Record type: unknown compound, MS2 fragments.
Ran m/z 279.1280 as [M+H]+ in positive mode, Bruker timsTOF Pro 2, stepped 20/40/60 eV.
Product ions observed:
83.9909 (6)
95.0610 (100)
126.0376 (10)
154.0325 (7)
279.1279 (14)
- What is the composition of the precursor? C13H19N4OS+
- Molecular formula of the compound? C13H18N4OS
- Ring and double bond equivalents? 7
- Which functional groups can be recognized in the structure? amide; imidazole; thiazole
- Top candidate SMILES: CC(C)c1ncc(C(=O)N(C)Cc2nccn2C)s1
